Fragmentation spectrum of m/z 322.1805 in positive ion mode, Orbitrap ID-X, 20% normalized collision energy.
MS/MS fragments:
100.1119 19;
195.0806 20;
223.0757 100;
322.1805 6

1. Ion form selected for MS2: [M+H]+
2. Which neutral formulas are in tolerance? C21H23NO2 (+1.1 ppm), C13H24F5NO2 (+1.6 ppm), C18H24FNO3 (-2.5 ppm), C13H27N3O4S (+3.1 ppm); 13 CHNOPSFCl formulas within 5 ppm
3. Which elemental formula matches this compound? C21H23NO2
4. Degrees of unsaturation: 11
5. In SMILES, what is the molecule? O=C1c2ccccc2C(O)(Cc2ccccc2)N1C1CCCCC1
